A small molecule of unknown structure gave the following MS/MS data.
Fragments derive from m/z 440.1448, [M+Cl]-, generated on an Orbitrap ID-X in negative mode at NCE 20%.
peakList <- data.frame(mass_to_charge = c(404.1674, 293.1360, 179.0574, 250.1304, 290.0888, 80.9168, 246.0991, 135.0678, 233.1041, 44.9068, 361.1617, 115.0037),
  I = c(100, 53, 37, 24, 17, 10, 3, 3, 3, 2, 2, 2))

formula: C17H23N7O5
groups: amide, imide, urea, pyrrolidine, imidazole
smiles: CN1C(=O)CC(C(=O)NC(Cc2cnc[nH]2)C(=O)N2CCCC2C(N)=O)NC1=O
name: Taltirelin
